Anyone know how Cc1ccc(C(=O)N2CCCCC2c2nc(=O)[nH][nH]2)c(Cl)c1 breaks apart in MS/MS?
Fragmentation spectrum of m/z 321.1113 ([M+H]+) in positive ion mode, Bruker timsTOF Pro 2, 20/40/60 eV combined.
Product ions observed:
(89.039,11) [C7H5+]
(99.000,5)
(120.081,2) [C8H10N+]
(121.065,2) [C8H9O+]
(125.016,33) [C7H6Cl+]
(153.010,100) [C8H6ClO+]
(321.112,17) [C15H18ClN4O2+]
CCS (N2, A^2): 171.1
